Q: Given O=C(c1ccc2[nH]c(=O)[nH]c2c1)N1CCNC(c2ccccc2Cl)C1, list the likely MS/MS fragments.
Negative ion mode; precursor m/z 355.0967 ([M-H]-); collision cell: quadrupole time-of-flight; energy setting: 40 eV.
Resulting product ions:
132.033=424 | 132.037=77 | 133.041=323 C7H5N2O- |
188.046=139 C9H6N3O2- | 190.062=641 C9H8N3O2- | 202.063=826 C10H8N3O2- |
243.089=124 C12H11N4O2- | 355.097=999 C18H16ClN4O2-
CCS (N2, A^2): 191.6
